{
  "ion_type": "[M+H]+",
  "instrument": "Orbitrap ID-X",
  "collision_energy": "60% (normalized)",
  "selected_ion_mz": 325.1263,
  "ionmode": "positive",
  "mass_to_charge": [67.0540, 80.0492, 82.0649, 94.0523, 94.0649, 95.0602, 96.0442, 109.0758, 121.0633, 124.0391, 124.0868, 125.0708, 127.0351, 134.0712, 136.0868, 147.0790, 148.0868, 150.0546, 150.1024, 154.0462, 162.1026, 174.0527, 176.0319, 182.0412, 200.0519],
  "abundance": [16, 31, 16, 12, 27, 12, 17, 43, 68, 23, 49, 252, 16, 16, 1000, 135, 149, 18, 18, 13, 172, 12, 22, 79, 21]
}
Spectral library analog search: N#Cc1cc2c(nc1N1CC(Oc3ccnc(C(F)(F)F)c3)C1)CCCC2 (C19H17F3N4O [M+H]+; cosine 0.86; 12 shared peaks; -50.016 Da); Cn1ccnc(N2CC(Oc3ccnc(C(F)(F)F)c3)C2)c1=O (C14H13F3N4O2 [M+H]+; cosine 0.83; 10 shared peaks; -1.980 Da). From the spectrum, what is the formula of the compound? C15H15F3N4O. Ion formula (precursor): C15H16F3N4O+. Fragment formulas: 182.0412 C9H6F2NO+; 162.1026 C9H12N3+; 148.0868 C8H10N3+; 147.0790 C8H9N3+; 136.0868 C7H10N3+. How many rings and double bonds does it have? 9. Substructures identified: pyridine, pyrimidine, trifluoromethyl. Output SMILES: CCc1cnc(N2CC(Oc3ccnc(C(F)(F)F)c3)C2)nc1.
